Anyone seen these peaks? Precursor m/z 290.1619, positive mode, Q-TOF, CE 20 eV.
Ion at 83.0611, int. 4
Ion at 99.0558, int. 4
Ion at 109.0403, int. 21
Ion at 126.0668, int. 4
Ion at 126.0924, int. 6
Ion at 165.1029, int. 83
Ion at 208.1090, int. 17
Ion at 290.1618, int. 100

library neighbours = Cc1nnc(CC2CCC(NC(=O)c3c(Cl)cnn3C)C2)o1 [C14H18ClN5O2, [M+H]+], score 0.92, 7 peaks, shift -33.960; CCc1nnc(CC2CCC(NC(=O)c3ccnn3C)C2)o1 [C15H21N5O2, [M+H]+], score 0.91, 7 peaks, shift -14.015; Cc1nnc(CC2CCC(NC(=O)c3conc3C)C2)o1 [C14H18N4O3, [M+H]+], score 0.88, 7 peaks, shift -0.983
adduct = [M+H]+
neutral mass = 289.1539
formula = C14H19N5O2
precursor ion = C14H20N5O2+
fragments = 208.1090 C10H14N3O2+; 165.1029 C9H13N2O+; 109.0403 C5H5N2O+
rdbe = 8
smiles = Cn1nccc1C(=O)NC1CCC(Cc2nnc(C)o2)C1
name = 1-methyl-N-[(1S,3R)-3-[(5-methyl-1,3,4-oxadiazol-2-yl)methyl]cyclopentyl]-1H-pyrazole-5-carboxamide
